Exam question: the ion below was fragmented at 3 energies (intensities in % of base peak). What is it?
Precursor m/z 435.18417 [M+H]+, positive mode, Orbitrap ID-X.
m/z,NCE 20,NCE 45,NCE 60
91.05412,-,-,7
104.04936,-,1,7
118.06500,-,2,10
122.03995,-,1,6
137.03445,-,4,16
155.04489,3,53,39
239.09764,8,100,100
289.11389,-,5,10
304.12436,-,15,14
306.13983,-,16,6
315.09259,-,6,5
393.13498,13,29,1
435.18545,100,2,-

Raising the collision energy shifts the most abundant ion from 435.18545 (C24H24FN4O3+) to 239.09764 (C15H12FN2+).
Top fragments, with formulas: 306.13983 C19H17FN3+; 304.12436 C19H15FN3+; 239.09764 C15H12FN2+; 155.04489 C6H7N2O3+; 137.03445 C6H5N2O2+. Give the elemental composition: C24H23FN4O3. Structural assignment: c1ccccc1-n1cc(C2NC(=O)NC(C)=C2C(=O)OC(C)C)c(-c2ccc(F)cc2)n1.
